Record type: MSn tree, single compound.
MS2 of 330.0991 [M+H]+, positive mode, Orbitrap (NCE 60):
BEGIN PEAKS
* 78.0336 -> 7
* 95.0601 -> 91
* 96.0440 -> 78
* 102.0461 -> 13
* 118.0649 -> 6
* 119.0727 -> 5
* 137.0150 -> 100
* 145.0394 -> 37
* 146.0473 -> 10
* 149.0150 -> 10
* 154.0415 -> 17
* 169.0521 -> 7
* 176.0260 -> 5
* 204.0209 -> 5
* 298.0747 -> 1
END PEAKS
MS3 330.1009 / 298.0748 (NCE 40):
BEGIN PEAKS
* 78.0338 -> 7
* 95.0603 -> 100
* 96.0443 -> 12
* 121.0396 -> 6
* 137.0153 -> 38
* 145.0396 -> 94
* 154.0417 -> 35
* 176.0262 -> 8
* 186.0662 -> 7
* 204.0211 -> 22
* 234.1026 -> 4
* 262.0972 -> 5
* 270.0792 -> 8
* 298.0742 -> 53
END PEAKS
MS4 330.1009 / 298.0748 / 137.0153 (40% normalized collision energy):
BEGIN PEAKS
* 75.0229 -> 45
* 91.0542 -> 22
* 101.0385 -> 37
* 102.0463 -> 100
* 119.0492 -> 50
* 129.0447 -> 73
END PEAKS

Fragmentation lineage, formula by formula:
C17H17ClN3O2+, minus CH4O gives C16H13ClN3O+, minus C8H7N3O gives C8H6Cl+
Suggest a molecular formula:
C17H16ClN3O2
Annotation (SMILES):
Clc1ccccc1C(CNc1cc(=O)n2ccccc2n1)OC
